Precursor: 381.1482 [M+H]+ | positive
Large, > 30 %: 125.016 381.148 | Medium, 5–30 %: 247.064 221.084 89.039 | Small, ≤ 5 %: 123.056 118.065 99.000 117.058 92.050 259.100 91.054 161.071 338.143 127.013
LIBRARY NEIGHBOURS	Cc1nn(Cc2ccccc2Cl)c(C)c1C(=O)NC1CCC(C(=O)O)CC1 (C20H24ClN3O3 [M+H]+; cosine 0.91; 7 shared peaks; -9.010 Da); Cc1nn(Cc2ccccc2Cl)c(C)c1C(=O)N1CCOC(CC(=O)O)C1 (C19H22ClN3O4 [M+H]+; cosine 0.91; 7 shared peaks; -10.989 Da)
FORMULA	C21H21ClN4O
GROUPS	amide, benzene ring, pyridine, pyrazole, aryl chloride
SMILES	Cc1nn(Cc2ccccc2Cl)c(C)c1C(=O)NC1CC1c1cccnc1
INSTRUMENT	Bruker timsTOF Pro 2
COLLISION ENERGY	stepped 20/40/60 eV
CCS	204.9
